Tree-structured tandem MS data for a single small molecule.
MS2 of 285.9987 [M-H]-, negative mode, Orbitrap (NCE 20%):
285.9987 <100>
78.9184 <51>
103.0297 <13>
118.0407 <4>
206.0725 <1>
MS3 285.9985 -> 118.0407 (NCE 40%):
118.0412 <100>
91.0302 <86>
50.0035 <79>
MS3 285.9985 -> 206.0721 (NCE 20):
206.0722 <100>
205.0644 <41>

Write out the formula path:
C13H9BrN3- -(C7H5Br)-> C6H4N3-
C13H9BrN3- -(BrH)-> C13H8N3-
FORMULA: C13H10BrN3
SMILES: N#Cc1ccc(NCc2cccc(Br)c2)cn1
NAME: 5-[(3-Bromophenyl)methylamino]pyridine-2-carbonitrile
